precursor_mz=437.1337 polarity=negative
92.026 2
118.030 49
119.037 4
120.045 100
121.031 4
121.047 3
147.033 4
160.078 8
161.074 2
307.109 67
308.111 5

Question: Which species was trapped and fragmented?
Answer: [M+HCOO]-
Question: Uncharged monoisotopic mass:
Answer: 392.1348
Question: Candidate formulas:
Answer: C20H19F3N2O3 (+1.8 ppm), C17H23ClF6O (+3.4 ppm), C18H24N4O2S2 (+3.6 ppm), C11H21FN10OS2 (+7.6 ppm); 149 CHNOPSFCl formulas within 10 ppm
Question: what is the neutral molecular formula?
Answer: C20H19F3N2O3
Question: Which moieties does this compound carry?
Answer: amide; lactam; benzene ring; trifluoromethyl
Question: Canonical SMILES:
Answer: O=C(NCc1ccc(OCC(F)(F)F)cc1)c1cccc(N2CCCC2=O)c1
Question: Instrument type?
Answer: Bruker timsTOF Pro 2
Question: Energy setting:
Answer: 60 eV
Question: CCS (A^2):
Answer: 208.0
